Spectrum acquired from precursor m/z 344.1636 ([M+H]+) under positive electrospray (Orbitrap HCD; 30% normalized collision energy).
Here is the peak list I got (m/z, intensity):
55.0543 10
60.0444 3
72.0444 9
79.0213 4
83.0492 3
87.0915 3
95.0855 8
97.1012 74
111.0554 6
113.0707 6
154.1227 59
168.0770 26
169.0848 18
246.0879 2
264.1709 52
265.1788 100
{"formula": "C15H25N3O4S", "smiles": "O=S(C)(=O)C(C)(C)c1nnc(C(=O)N(C)CC2CCCCC2)o1"}
